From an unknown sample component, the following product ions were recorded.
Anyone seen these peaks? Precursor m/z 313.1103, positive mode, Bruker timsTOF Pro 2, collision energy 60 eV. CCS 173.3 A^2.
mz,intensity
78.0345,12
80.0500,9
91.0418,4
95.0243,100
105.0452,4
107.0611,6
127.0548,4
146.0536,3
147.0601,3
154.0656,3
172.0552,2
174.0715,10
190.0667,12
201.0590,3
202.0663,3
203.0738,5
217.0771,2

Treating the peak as [M+H]+ leaves a neutral of 313.1103 - 1.0073 = 312.1030 Da.
Within 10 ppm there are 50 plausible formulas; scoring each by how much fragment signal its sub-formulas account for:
C13H14F2N4O3 -1.2 ppm, 100%
C16H13FN4O2 +2.5 ppm, 100%
C11H14ClFN8 +5.2 ppm, 100%
C9H10F2N10O +7.4 ppm, 100%
Fragment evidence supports C16H13FN4O2 and C13H14F2N4O3 equally; accepted formula C16H13FN4O2 at +2.5 ppm with RDBE 12.
Product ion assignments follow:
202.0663 C12H9FNO+, loss of C4H5N3O
190.0667 C11H9FNO+, loss of C5H5N3O
174.0715 C11H9FN+, loss of C5H5N3O2
154.0656 C11H8N+, loss of C5H6FN3O2
105.0452 C6H5N2+, loss of C10H9FN2O2
95.0243 C4H3N2O+, loss of C12H11FN2O
80.0500 C5H6N+, loss of C11H8FN3O2
Putative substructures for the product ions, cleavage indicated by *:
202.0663 *Cc1ccnc(Oc2ccc(F)cc2)c1
190.0667 *c1ccnc(Oc2ccc(F)cc2)c1
105.0452 *NCc1ccnc(*)c1
95.0243 *C(=O)c1cn[nH]c1
The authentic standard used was N-{[2-(4-fluorophenoxy)pyridin-4-yl]methyl}-1H-pyrazole-4-carboxamide, C16H13FN4O2, SMILES n1ccc(CNC(=O)c2cn[nH]c2)cc1Oc1ccc(F)cc1.
